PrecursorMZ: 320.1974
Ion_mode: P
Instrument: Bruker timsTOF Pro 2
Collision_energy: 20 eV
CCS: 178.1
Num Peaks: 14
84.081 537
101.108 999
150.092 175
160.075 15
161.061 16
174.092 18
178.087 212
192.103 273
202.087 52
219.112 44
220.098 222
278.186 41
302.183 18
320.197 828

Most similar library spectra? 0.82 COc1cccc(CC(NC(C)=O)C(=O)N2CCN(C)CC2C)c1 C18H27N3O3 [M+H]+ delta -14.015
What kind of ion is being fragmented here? [M+H]+
Molecule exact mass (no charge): 319.1896
What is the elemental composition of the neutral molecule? C17H25N3O3
Proposed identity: N-[1-(3-aminopiperidin-1-yl)-3-(3-methoxyphenyl)-1-oxopropan-2-yl]acetamide
Tentative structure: COc1cccc(CC(NC(C)=O)C(=O)N2CCCC(N)C2)c1
